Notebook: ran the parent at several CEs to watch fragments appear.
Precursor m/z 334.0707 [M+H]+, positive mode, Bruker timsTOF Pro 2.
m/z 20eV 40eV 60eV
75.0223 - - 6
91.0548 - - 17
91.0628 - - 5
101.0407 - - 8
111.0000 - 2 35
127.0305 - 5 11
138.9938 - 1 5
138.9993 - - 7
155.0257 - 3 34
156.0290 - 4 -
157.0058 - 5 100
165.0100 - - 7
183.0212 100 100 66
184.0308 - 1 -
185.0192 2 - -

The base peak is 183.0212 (C9H8ClO2+) when the collision energy is low and 157.0058 (C7H6ClO2+) when it is high.
Question: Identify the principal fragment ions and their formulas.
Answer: 183.0212 C9H8ClO2+; 157.0058 C7H6ClO2+; 155.0257 C8H8ClO+; 127.0305 C7H8Cl+; 111.0000 C6H4Cl+; 91.0548 C7H7+
Question: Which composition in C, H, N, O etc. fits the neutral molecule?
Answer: C14H12ClN5O3
Question: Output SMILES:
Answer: Cn1ncc2c(=O)n(Cc3cc4c(cc3Cl)OCCO4)nnc21
